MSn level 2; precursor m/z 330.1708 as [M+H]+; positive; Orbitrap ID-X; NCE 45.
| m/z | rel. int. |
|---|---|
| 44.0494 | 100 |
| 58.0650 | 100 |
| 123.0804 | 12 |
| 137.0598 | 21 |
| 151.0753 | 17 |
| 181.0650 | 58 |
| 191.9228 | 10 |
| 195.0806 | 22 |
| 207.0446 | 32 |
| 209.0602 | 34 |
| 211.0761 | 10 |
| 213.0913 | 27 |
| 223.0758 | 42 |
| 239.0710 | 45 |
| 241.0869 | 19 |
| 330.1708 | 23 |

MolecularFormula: C19H23NO4
Candidate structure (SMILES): COC1=CC2C3Cc4ccc(OC)c(O)c4C2(CCN3C)CC1=O
Structure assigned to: Sinomenine
Family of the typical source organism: Menispermaceae
